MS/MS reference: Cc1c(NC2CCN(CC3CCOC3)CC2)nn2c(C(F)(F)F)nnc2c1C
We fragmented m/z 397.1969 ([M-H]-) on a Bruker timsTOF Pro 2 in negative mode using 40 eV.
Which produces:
ABUNDANT [> 30 %] at m/z 188.0443 215.0552 [C8H6F3N4-] 397.1990 [C18H24F3N6O-].
LESS ABUNDANT [5–30 %] at m/z 214.0470 230.0661 [C8H7F3N5-] 256.0827 [C10H9F3N5-].
LOW ABUNDANCE [≤ 5 %] at m/z 229.0572.
CCS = 198.7
